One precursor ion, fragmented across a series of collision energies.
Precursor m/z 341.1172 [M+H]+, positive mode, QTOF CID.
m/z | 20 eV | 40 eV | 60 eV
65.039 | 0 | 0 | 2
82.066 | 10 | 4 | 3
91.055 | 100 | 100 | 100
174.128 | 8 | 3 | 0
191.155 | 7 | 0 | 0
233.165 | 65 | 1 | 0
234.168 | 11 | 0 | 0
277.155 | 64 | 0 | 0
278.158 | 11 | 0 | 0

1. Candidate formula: C15H20N2O5S
2. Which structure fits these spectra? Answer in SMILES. O=C(O)CC(=O)NC1CCN(S(=O)(=O)Cc2ccccc2)CC1
3. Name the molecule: 2-[(1-phenylmethanesulfonylpiperidin-4-yl)carbamoyl]acetic acid
